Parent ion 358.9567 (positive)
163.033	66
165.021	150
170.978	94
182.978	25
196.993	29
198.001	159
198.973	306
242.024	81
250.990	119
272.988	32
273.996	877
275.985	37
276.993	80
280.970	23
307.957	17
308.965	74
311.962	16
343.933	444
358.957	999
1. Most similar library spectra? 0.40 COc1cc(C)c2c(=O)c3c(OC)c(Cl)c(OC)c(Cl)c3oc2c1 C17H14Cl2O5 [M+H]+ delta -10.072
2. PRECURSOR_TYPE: [M+H]+
3. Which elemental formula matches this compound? C14H9Cl3N2OS
4. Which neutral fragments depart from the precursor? CH3 (a methyl radical) to 343.933
5. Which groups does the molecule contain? thioether; benzene ring; imidazole; aryl chloride
6. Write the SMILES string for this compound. CSc1nc2cc(Oc3cccc(Cl)c3Cl)c(Cl)cc2[nH]1
7. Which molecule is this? Triclabendazole
8. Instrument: Orbitrap ID-X
9. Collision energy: NCE 20/45/60 merged
